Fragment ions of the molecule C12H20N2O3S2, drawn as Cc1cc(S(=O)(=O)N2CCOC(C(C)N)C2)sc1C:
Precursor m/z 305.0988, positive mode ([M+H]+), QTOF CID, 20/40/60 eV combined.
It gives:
abundant (above 30% of base peak): 99.0271,112.0765,127.0220,174.9889,218.0311,305.0991. less abundant (5-30%): 67.0547,111.0269.
Ion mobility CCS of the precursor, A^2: 167.8
